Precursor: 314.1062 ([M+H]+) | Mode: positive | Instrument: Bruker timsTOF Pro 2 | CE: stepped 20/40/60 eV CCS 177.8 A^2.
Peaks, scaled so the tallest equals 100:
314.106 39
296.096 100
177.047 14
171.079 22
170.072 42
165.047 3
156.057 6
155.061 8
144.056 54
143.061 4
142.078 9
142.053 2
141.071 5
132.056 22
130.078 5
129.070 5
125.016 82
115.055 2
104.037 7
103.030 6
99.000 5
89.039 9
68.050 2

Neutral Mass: 313.0982
Formula: C17H16ClN3O
Neutral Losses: H2O (water) to 296.096
Diagnostic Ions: 125.016 = chlorobenzyl
Smiles: c1(CC2(O)CCN(c3cc(C#N)ccn3)C2)cccc(Cl)c1
Name: 2-{3-[(3-chlorophenyl)methyl]-3-hydroxypyrrolidin-1-yl}pyridine-4-carbonitrile
